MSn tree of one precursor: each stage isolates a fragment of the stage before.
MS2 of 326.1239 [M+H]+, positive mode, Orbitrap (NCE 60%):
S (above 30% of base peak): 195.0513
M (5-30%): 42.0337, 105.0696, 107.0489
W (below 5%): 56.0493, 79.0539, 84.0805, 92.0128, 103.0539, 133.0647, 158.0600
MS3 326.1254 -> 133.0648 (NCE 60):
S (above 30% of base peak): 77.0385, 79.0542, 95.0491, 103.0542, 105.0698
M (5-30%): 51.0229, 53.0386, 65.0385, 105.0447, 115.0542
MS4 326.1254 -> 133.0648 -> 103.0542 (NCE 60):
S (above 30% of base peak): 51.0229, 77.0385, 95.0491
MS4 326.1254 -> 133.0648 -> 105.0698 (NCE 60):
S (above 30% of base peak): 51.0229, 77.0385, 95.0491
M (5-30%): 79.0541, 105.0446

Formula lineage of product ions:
C16H16N5O3+ -(C7H7N5O2)-> C9H9O+ -(CH2O)-> C8H7+
C16H16N5O3+ -(C7H7N5O2)-> C9H9O+ -(CO)-> C8H9+
1. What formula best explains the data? C16H15N5O3
2. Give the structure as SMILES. O=C(c1[nH]nc2c(=O)n(C)cnc12)N1CC(Oc2ccccc2)C1
